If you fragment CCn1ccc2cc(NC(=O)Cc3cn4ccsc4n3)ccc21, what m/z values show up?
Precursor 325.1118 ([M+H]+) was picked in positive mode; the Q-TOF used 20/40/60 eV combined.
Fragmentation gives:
111.0018 19
132.0689 4 C8H8N2+
137.0175 100 C6H5N2S+
161.1080 6 C10H13N2+
165.0124 18 C7H5N2OS+
187.0874 11 C11H11N2O+
307.1018 23 C17H15N4S+
325.1128 40 C17H17N4OS+
CCS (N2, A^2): 182.4
